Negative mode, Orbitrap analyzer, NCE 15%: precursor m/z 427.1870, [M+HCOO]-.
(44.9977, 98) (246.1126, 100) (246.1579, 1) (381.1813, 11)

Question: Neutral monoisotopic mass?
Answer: 382.1893
Question: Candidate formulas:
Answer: C22H26N2O4 (-1.2 ppm), C15H23FN8O3 (+2.8 ppm), C21H29F2O2P (+3.9 ppm); 36 CHNOPSFCl formulas within 5 ppm
Question: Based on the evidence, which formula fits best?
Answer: C22H26N2O4
Question: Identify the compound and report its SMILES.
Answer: CCCOc1ccc(CNC(=O)C2CC(=O)N(c3ccc(OC)cc3)C2)cc1
